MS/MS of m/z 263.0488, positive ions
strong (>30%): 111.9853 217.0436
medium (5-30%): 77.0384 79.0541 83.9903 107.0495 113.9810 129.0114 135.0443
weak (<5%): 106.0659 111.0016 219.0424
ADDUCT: [M+H]+
FORMULA: C12H10N2O3S
DIAGNOSTIC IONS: 77.0384 = phenyl
SMILES: O=C(NC(C(=O)O)c1ccccc1)c1cscn1
INSTRUMENT: Bruker timsTOF Pro 2
COLLISION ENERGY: 20/40/60 eV combined
CCS: 152.5
